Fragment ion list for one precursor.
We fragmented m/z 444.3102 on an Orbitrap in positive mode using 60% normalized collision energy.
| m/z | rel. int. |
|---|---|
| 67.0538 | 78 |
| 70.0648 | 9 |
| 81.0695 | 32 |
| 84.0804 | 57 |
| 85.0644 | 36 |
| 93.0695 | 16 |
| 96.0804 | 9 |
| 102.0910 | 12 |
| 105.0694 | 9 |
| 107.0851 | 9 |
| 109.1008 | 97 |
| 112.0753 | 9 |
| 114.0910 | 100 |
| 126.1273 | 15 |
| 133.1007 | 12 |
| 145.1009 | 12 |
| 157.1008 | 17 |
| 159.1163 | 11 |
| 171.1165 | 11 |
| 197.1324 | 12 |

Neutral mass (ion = [M+H]+): 444.3102 - 1.0073 = 443.3029 Da.
Mass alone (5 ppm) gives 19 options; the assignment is C27H41NO4, error -1.4 ppm, RDBE 8.
Interpretation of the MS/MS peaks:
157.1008 C12H13+, loss of C15H29NO4
114.0910 C6H12NO+, loss of C21H30O3
109.1008 C8H13+, loss of C19H29NO4
85.0644 C5H9O+, loss of C22H33NO3
84.0804 C5H10N+, loss of C22H32O4; tetrahydropyridinium (piperidine type)
81.0695 C6H9+, loss of C21H33NO4
67.0538 C5H7+, loss of C22H35NO4
Identified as Yibeissine (C27H41NO4); SMILES: CC1=C2C(O)C3C(CC(=O)C4CC(O)CCC43C)C2CCC12OC1CC(C)CNC1C2C
Organisms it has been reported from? Fritillaria pallidiflora
